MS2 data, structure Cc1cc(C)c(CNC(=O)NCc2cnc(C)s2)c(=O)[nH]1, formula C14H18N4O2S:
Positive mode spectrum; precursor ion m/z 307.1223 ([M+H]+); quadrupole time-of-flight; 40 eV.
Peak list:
>30%	136.076 [C8H10NO+]
5-30%	108.081 [C7H10N+], 129.049 [C5H9N2S+]
<5%	93.058 [C6H7N+], 100.022 [C4H6NS+], 112.023 [C5H6NS+]
CCS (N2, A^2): 170.1
